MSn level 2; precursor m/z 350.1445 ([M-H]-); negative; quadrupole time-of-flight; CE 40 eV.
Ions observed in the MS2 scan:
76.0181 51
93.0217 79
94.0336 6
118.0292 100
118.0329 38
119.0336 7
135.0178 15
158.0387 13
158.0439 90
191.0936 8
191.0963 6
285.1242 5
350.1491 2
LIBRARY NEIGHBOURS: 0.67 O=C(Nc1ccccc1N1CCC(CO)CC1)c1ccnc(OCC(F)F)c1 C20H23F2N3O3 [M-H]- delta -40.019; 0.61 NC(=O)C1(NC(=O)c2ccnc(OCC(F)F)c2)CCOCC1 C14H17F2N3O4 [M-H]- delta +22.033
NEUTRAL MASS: 351.1507
CANDIDATE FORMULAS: C18H23ClFN3O (+1.2 ppm), C16H19F2N5O2 (+3.1 ppm), C14H27FN3O2PS (-7.9 ppm), C11H22FN7O3S (+8.2 ppm), C15H27ClFN3OS (-8.4 ppm); 51 CHNOPSFCl formulas within 10 ppm
FORMULA: C16H19F2N5O2
FRAGMENTS: 285.1242 C14H15N5O2-, 191.0936 C9H11N4O-, 158.0439 C7H6F2NO-, 118.0292 C7H4NO-, 76.0181 C5H2N-
SMILES: Cc1cc(CNC(=O)c2ccc(OCC(F)F)nc2)nc(N(C)C)n1
